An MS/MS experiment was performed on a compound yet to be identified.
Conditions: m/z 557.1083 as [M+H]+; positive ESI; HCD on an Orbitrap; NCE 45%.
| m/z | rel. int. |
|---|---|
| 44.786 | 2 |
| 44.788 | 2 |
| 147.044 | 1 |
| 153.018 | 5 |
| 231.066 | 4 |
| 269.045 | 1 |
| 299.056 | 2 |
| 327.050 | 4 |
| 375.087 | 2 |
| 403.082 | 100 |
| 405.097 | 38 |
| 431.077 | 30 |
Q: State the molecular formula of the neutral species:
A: C30H20O11
Q: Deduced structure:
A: O=C1c2c(O)cc(O)cc2OC(c2ccc(O)c(O)c2)C1c1c(O)cc(O)c2c(=O)cc(-c3ccc(O)cc3)oc12
Q: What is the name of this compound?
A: 3'-Hydroxy-Volkensiflavon
